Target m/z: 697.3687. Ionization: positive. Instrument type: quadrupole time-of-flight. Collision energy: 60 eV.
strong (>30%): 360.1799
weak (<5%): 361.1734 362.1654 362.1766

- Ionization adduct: [2M+Na]+
- Top-ranked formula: C19H23N5O
- Label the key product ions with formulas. 360.1799 C19H23N5NaO+
